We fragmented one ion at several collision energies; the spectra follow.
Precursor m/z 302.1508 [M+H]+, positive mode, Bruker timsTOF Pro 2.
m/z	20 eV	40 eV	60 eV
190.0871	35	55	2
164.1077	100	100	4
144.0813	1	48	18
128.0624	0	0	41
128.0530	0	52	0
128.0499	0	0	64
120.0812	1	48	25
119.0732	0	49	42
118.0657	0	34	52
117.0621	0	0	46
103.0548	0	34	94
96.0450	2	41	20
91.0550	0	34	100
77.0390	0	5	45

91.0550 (C7H7+) becomes the base peak at high energy, while 164.1077 (C10H14NO+) holds that role at low energy.
FRAGMENTS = 190.0871 C11H12NO2+; 164.1077 C10H14NO+; 144.0813 C10H10N+; 128.0624 C10H8+; 128.0499 C9H6N+; 120.0812 C8H10N+; 119.0732 C8H9N+; 118.0657 C8H8N+
FORMULA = C16H19N3O3
SMILES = Cc1conc1CNC(=O)N1CCOC(c2ccccc2)C1
